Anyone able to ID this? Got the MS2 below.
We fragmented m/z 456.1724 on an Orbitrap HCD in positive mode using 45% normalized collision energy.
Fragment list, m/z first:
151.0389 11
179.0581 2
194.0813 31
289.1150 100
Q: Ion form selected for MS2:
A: [M]+
Q: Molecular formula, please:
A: C28H27NO3P+
Q: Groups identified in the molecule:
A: amide, phenol, methoxy, benzene ring
Q: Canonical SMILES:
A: c1([P+](CCNC(=O)c2ccc(O)c(OC)c2)(c2ccccc2)c2ccccc2)ccccc1
